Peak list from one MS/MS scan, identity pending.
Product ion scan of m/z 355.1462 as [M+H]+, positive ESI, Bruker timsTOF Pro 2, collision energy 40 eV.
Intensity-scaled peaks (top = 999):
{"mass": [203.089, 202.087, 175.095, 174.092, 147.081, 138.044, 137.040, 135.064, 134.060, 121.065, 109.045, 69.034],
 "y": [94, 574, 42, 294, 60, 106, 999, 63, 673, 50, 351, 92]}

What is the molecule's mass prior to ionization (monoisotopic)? 354.1380. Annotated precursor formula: C20H20FN2O3+. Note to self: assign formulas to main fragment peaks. 174.092 C11H12NO+; 147.081 C10H11O+; 137.040 C8H6FO+; 134.060 C8H8NO+; 109.045 C7H6F+. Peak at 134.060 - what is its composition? C8H8NO+. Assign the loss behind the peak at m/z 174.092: C9H8FNO2. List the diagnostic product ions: 109.045 = fluorobenzyl. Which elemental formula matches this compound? C20H19FN2O3. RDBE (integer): 12. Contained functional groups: amide, methoxy, benzene ring, aryl fluoride. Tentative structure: COc1ccc(-c2nc(CCNC(=O)c3cccc(F)c3C)co2)cc1.
